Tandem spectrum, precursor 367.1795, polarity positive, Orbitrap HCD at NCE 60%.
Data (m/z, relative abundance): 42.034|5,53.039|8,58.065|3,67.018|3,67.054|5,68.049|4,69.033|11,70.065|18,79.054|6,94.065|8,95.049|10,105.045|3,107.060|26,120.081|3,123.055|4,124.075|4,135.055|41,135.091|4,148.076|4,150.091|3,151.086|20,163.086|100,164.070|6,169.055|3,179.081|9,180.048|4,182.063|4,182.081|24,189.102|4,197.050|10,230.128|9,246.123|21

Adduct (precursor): [M+H]+. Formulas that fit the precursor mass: C17H26N4O3S (-0.9 ppm), C17H32ClO4P (-1.2 ppm), C12H27ClN8OS (+1.4 ppm), C15H20F2N8O (-1.6 ppm), C19H27ClF4 (-4.1 ppm); 28 CHNOPSFCl formulas within 5 ppm. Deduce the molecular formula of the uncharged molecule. C17H26N4O3S. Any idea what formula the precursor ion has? C17H27N4O3S+. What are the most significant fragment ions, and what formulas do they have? 230.128 C13H16N3O+; 70.065 C4H8N+; 53.039 C4H5+. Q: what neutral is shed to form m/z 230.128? C4H11NO2S. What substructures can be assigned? sulfonamide. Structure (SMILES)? CCn1c(C)c(-c2nc(C3CC3)no2)c(S(=O)(=O)NCC(C)C)c1C. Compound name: 4-(3-CYCLOPROPYL-1,2,4-OXADIAZOL-5-YL)-1-ETHYL-2,5-DIMETHYL-N-(2-METHYLPROPYL)-1H-PYRROLE-3-SULFONAMIDE.
